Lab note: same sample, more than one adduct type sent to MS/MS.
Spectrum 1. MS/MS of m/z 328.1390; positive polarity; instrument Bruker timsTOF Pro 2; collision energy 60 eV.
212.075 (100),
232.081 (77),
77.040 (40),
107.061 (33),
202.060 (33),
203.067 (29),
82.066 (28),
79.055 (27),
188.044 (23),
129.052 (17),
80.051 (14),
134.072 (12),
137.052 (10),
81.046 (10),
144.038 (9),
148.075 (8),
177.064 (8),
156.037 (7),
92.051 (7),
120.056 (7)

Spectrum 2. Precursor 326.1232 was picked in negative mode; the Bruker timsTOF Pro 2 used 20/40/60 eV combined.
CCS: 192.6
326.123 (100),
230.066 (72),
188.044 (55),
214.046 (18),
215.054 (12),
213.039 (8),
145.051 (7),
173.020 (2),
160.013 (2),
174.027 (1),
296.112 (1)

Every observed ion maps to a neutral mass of 327.1317 from 328.1390 as [M+H]+; 327.1305 from 326.1232 as [M-H]-.
State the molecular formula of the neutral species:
C14H16F3N5O
Main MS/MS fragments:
from the [M+H]+ precursor, 232.081 C8H9F3N5+, 82.066 C5H8N+
Top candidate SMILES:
c1(NC2C=CC(CO)C2)nn2c(C(F)(F)F)nnc2c(C)c1C
